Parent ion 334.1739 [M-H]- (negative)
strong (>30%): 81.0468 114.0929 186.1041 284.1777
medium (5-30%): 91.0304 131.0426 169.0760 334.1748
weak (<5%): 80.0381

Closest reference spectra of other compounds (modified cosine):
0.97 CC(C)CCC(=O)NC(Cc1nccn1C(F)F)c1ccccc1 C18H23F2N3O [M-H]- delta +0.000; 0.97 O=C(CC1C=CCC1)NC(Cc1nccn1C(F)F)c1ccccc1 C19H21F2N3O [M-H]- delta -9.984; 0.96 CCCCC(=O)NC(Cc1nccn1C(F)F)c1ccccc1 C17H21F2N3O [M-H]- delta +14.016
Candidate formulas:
C18H23F2N3O (+0.8 ppm), C8H24F3N9S (-4.7 ppm), C12H25F4N3O3 (-6.1 ppm), C13H26FN5O2S (+6.1 ppm), C17H25N3O4 (-9.9 ppm); 28 CHNOPSFCl formulas within 10 ppm
Which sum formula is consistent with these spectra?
C18H23F2N3O
What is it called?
N-{2-[1-(difluoromethyl)-1H-imidazol-2-yl]-1-phenylethyl}-3,3-dimethylbutanamide
Annotation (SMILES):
CC(C)(C)CC(=O)NC(Cc1nccn1C(F)F)c1ccccc1
MS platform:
Bruker timsTOF Pro 2
Energy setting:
20/40/60 eV combined
CCS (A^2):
179.8
